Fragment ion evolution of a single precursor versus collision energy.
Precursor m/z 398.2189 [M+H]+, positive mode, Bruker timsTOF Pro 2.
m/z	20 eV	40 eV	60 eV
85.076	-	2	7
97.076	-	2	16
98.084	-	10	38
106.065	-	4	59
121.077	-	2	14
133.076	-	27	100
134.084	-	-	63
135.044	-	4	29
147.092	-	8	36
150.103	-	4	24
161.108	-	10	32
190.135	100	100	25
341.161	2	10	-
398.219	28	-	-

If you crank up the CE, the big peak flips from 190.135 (C11H16N3+) to 133.076 (C8H9N2+).
{"fragments": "341.161 C18H21N4O3+; 190.135 C11H16N3+; 161.108 C10H13N2+; 150.103 C8H12N3+; 147.092 C9H11N2+; 135.044 C8H7O2+; 134.084 C8H10N2+; 133.076 C8H9N2+", "formula": "C21H27N5O3", "smiles": "COc1cccc(C(=O)NCC(=O)NCc2ccc(N3CCN(C)CC3)nc2)c1"}
